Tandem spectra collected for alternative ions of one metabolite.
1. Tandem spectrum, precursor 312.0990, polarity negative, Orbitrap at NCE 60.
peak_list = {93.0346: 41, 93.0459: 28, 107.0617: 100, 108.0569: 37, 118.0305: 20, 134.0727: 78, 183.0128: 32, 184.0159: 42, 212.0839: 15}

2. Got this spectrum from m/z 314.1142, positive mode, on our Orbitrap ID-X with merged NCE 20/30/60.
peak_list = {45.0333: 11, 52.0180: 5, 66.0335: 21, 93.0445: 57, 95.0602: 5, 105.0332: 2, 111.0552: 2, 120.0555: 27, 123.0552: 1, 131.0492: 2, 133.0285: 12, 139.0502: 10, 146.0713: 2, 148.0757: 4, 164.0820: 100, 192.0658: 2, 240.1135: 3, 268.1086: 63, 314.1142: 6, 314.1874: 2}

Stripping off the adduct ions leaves 313.1063 from 312.0990 as [M-H]-, 313.1069 from 314.1142 as [M+H]+.
- Formula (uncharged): C16H15N3O4
- Fragmentation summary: from the [M-H]- precursor, 184.0159 C9H2N3O2-; 134.0727 C7H8N3-; 108.0569 C5H6N3-; 93.0459 C5H5N2-; 93.0346 C6H5O-
- Which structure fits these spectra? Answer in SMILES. Cc1cc(C(=O)N2CCOc3ccccc3C2C(=O)O)ncn1
